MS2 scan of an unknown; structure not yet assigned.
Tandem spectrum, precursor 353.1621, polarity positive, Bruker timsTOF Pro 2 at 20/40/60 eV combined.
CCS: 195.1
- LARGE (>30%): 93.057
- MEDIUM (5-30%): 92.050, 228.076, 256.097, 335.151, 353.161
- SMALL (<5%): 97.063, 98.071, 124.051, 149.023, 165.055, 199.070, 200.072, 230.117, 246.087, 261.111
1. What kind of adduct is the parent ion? [M+H]+
2. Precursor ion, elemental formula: C19H21N4O3+
3. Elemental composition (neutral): C19H20N4O3
4. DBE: 12
5. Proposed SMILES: CCOc1cc(C(=O)Nc2ccn(C)n2)ccc1OCc1ccncc1
